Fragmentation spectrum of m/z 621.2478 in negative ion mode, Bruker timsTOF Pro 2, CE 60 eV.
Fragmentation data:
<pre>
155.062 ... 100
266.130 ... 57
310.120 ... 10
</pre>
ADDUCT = [2M-H]-
FORMULA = C17H17N3O3
FRAGMENTS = 310.120 C17H16N3O3-, 266.130 C16H16N3O-, 155.062 C10H7N2-
SMILES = O=C(O)C1CCCN(C(=O)c2cnc(-c3ccccc3)nc2)C1
